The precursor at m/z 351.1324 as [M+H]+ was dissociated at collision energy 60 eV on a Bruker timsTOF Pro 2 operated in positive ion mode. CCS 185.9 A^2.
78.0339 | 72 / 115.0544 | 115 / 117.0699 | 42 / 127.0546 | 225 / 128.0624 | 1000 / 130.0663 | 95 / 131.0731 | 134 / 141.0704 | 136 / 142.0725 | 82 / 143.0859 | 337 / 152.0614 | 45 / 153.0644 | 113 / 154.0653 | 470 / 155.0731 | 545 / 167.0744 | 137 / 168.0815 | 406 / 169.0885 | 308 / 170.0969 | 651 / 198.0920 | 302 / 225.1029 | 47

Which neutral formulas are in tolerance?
C12H25ClF2N2O3S (+2.5 ppm), C12H22N4O6S (-2.5 ppm), C18H17F3N2O2 (+2.6 ppm), C13H18N8O2S (-6.3 ppm), C15H21F3N2O2S (-7.0 ppm); 88 CHNOPSFCl formulas within 10 ppm
Molecular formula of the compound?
C18H17F3N2O2
Ion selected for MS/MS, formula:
C18H18F3N2O2+
In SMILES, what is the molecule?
Cc1ccc(-c2cncc(C(=O)N3CCC(O)(C(F)(F)F)C3)c2)cc1
